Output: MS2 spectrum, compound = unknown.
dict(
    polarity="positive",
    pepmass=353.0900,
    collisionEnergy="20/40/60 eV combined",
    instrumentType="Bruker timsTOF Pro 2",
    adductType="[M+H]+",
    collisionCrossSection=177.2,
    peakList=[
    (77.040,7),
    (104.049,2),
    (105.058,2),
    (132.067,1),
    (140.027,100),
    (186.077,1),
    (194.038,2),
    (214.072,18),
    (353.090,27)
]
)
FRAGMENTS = 214.072 C9H12NO5+, 140.027 C7H7ClN+, 77.040 C6H5+
DIAGNOSTIC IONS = 77.040 = phenyl
FORMULA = C16H17ClN2O5
GROUPS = carboxylic acid, amide, lactam, benzene ring, morpholine, aryl chloride
SMILES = O=C(O)C1CN(C(=O)C2CC(=O)N(c3ccccc3Cl)C2)CCO1
